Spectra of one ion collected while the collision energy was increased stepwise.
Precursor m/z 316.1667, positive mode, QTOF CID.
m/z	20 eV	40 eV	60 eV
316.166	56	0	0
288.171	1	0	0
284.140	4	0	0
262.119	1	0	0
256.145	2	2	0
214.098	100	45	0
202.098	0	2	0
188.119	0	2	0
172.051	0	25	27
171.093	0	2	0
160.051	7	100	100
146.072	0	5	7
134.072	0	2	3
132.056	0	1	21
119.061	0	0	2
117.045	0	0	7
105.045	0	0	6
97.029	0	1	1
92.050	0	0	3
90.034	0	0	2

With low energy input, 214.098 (C12H12N3O+) is the prominent product ion; with high energy input, 160.051 (C8H6N3O+) is.
Q: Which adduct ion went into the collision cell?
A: [M+H]+
Q: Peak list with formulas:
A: 214.098 C12H12N3O+; 172.051 C9H6N3O+; 160.051 C8H6N3O+; 132.056 C7H6N3+
Q: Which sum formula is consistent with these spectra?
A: C17H21N3O3
Q: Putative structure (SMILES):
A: COC1(C(=O)Nc2nc3ccccc3n2CC2CC2)CCOC1
